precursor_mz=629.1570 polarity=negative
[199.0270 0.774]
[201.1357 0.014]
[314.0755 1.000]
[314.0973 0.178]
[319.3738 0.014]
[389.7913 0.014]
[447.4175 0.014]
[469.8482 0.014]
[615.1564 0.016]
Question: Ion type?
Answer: [2M-H]-
Question: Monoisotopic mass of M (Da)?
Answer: 315.0824
Question: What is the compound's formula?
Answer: C11H17N5O2S2
Question: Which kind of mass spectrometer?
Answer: Bruker timsTOF Pro 2
Question: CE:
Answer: 60 eV
Question: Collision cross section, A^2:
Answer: 237.4
